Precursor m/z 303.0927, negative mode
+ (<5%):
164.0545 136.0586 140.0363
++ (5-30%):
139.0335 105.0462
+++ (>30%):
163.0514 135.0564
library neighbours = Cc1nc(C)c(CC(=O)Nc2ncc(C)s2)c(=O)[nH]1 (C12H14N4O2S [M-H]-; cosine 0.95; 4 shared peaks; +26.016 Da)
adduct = [M-H]-
neutral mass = 304.0994
candidate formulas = C14H13F5N2 (+0.3 ppm), C14H16N4O2S (+1.9 ppm), C8H16ClF3N6O (-8.7 ppm), C17H18FO2P (-9.4 ppm), C11H18Cl2N6 (+9.8 ppm); 51 CHNOPSFCl formulas within 10 ppm
formula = C14H16N4O2S
fragments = 163.0514 C8H7N2O2-, 139.0335 C6H7N2S-, 135.0564 C7H7N2O-
smiles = Cc1nc(C)c(CC(=O)Nc2nc(C3CC3)cs2)c(=O)[nH]1
name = N-(4-cyclopropyl-1,3-thiazol-2-yl)-2-(2,4-dimethyl-6-oxo-1,6-dihydropyrimidin-5-yl)acetamide
instrument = Bruker timsTOF Pro 2
collision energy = 40 eV
ccs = 176.2
